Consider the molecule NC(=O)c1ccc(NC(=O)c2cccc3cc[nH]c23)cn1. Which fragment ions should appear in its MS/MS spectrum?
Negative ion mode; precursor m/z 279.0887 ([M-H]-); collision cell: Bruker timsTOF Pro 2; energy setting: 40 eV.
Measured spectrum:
Mass	I(rel)
93.0462	0.21
116.0506	1.00
119.0245	0.07
136.0518	0.53
141.0458	0.03
193.0771	0.19
219.0563	0.05
236.0839	0.35
279.0885	0.03
Collision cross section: 162.4
